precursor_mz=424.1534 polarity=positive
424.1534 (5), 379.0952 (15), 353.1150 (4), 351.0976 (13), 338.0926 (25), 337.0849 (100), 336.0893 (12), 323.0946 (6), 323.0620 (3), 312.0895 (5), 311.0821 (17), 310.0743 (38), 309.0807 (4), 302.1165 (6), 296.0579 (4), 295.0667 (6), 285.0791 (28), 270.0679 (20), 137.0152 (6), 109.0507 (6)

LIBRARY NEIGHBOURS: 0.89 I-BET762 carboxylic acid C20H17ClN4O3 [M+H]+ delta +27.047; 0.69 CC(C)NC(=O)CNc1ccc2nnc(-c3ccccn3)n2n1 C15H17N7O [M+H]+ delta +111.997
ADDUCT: [M+H]+
CANDIDATE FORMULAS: C22H22ClN5O2 (-0.2 ppm), C19H25N3O6S (-0.7 ppm), C13H28Cl2FN5O5 (+2.3 ppm); 90 CHNOPSFCl formulas within 5 ppm
FORMULA: C22H22ClN5O2
FRAGMENTS: 379.0952 C20H16ClN4O2+; 337.0849 C18H14ClN4O+; 336.0893 C19H15ClN3O+; 323.0946 C19H16ClN2O+; 310.0743 C17H13ClN3O+; 302.1165 C15H17ClN5+; 285.0791 C16H14ClN2O+; 270.0679 C16H13ClNO+
CLASS: 1,4-benzodiazepines
SMILES: CCNC(=O)CC1N=C(c2ccc(Cl)cc2)c2cc(OC)ccc2-n2c(C)nnc21
INSTRUMENT: Orbitrap ID-X
COLLISION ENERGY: NCE 45
